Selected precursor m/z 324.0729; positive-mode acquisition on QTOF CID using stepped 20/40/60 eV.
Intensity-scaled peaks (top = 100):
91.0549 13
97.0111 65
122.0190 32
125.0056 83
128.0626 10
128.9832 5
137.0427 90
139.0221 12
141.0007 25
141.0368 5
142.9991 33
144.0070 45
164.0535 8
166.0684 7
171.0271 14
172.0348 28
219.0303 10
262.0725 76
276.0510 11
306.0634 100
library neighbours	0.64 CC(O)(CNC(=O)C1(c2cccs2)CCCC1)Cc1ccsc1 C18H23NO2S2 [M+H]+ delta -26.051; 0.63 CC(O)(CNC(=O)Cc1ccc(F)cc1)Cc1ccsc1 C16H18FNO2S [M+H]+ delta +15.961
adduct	[M+H]+
formula	C15H17NO3S2
fragments	306.0634 C15H16NO2S2+, 262.0725 C14H16NS2+, 137.0427 C8H9S+, 125.0056 C6H5OS+, 97.0111 C5H5S+
neutral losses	H2O (water) to 306.0634
groups	carboxylic acid, tertiary amine, benzene ring, thiophene
smiles	CN(Cc1ccc(S(C)=O)cc1)Cc1csc(C(=O)O)c1
